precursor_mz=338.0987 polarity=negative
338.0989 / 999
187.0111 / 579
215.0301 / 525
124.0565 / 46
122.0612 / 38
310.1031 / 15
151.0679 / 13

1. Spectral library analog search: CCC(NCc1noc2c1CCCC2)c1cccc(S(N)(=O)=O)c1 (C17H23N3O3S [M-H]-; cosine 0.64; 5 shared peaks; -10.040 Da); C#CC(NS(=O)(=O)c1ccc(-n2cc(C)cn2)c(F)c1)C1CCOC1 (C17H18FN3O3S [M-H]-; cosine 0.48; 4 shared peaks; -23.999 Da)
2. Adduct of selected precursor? [M-H]-
3. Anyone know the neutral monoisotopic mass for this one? 339.1053
4. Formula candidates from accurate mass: C15H18FN3O3S (+2.0 ppm), C9H19Cl2N9O (-8.8 ppm), C20H18FNOS (-9.8 ppm); 76 CHNOPSFCl formulas within 10 ppm
5. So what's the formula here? C15H18FN3O3S
6. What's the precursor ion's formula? C15H17FN3O3S-
7. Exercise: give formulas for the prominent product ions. 215.0301 C8H8FN2O2S-; 187.0111 C7H6FNO2S-; 124.0565 C7H7FN-
8. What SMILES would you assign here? NS(=O)(=O)c1ccc(CNCc2noc3c2CCCC3)c(F)c1
9. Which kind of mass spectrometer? Bruker timsTOF Pro 2
10. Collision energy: stepped 20/40/60 eV
11. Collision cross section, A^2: 169.8
